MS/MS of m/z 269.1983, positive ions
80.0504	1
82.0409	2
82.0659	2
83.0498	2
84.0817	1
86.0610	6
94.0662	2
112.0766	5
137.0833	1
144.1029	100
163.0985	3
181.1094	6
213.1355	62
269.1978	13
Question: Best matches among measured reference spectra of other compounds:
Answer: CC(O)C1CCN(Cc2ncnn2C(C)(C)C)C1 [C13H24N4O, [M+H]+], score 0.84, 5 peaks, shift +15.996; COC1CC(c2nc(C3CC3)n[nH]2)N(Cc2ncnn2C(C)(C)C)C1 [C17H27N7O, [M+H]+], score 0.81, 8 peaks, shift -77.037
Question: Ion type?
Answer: [M+H]+
Question: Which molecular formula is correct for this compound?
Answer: C13H24N4O2
Question: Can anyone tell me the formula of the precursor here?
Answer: C13H25N4O2+
Question: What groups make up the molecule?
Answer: alcohol; methoxy; tertiary amine; pyrrolidine
Question: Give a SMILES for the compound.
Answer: COC1CC(CO)N(Cc2ncnn2C(C)(C)C)C1
Question: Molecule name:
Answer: [(2S,4R)-1-[(1-tert-butyl-1H-1,2,4-triazol-5-yl)methyl]-4-methoxypyrrolidin-2-yl]methanol
Question: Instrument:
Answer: Bruker timsTOF Pro 2
Question: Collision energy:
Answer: stepped 20/40/60 eV
